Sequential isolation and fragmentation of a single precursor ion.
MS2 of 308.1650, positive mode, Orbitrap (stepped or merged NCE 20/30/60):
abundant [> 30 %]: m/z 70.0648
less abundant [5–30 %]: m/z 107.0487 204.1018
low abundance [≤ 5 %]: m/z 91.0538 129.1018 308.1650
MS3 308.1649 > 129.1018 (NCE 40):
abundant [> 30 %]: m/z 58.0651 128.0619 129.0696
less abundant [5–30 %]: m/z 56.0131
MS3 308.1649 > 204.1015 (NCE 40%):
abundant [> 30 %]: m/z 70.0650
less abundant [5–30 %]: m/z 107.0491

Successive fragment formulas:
C20H22NO2+ -(C8H8)-> C12H14NO2+
{"adduct": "[M+H-H2O]+", "formula": "C20H23NO3", "smiles": "O=C(Cc1ccc(O)cc1)N1CCCC1CC(O)c1ccccc1"}
